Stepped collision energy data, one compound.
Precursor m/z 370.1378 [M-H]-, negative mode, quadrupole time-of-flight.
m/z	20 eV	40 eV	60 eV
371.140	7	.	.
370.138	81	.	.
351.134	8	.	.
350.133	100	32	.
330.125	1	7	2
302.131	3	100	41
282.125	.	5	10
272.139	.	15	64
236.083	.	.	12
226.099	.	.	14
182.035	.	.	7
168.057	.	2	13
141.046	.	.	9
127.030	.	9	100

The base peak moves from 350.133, C17H18F2N3O3-, at the lowest energy to 127.030, C8H3N2-, at the highest.
Interpreted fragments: 350.133 C17H18F2N3O3-; 302.131 C16H17FN3O2-; 272.139 C15H18N3O2-; 236.083 C14H10N3O-; 226.099 C13H12N3O-; 168.057 C10H6N3-; 127.030 C8H3N2-
Provide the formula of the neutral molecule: C17H20F3N3O3
Please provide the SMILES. COCC1(C)CCN(C(=O)c2ccc3c(c2)[nH]c(=O)n3CC(F)(F)F)C1
